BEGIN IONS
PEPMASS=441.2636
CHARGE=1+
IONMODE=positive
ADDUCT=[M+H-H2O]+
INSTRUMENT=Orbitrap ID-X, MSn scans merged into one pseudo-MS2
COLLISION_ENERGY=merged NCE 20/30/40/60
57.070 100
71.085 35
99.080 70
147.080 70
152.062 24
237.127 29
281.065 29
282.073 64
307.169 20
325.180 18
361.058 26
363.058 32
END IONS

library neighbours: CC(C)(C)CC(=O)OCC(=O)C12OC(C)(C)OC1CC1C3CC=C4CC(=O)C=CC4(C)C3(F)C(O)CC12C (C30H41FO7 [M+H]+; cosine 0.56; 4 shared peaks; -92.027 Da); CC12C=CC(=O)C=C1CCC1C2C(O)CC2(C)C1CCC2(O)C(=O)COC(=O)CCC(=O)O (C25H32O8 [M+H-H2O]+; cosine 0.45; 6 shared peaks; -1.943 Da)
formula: C27H38O6
precursor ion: C27H37O5+
fragments: 147.080 C10H11O+; 99.080 C6H11O+; 57.070 C4H9+
class: Steroids and steroid derivatives / Pregnane steroids
name: prednisolone tebutate
smiles: CC(C)(C)CC(=O)OCC(=O)C1(O)CCC2C3CCC4=CC(=O)C=CC4(C)C3C(O)CC21C
